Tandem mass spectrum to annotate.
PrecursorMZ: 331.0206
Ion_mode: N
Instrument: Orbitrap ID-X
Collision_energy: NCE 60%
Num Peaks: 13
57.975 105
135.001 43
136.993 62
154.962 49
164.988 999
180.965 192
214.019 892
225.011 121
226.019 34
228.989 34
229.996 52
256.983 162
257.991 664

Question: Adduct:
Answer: [M-H]-
Question: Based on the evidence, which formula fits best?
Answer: C15H12N2O3S2
Question: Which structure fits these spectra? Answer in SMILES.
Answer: c1ccnc(Sc2nc3ccc(OCC)cc3s2)c1C(=O)O
